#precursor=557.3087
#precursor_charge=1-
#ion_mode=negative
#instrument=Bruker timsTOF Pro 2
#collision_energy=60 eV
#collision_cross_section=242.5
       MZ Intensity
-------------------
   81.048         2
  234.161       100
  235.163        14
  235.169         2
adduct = [2M-H]-
formula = C14H21N3O3
smiles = Cn1nccc1C(NC(=O)C1CC1C(C)(C)C)C(=O)O
